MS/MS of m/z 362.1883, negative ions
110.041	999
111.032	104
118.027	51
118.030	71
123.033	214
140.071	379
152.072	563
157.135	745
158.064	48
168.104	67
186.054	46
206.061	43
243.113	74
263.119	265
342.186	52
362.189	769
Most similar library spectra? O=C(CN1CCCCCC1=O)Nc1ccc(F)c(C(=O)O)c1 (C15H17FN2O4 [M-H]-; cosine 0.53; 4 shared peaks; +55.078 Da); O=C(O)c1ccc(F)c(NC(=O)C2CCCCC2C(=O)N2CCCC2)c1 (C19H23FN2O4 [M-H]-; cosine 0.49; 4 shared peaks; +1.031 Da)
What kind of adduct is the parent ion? [M-H]-
Top-ranked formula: C19H26FN3O3
Ion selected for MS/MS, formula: C19H25FN3O3-
Assigned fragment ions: 157.135 C8H17N2O-, 152.072 C8H10NO2-, 110.041 C6H5FN-
Key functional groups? amide; lactam; benzene ring; aryl fluoride
Common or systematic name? N-tert-butyl-2-{N-ethyl-1-[1-(2-fluorophenyl)-5-oxopyrrolidin-3-yl]formamido}acetamide
Molecular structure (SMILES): CCN(CC(=O)NC(C)(C)C)C(=O)C1CC(=O)N(c2ccccc2F)C1
Instrument: Bruker timsTOF Pro 2
Energy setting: 20/40/60 eV combined
CCS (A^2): 190.7
